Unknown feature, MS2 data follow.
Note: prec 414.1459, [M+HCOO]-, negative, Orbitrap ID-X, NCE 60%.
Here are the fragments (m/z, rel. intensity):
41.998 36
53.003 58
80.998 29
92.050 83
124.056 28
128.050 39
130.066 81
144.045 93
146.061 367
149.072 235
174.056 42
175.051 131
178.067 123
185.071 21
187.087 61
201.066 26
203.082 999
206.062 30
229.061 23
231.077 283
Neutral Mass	369.1489
Fragments	231.077 C12H11N2O3-, 203.082 C11H11N2O2-, 175.051 C9H7N2O2-, 149.072 C8H9N2O-, 146.061 C9H8NO-
Formula	C20H20FN3O3
Rdbe	12
Smiles	C1C(C(=O)Nc2cccc(C(=O)NC)c2)CC(=O)N1c1ccc(F)c(C)c1
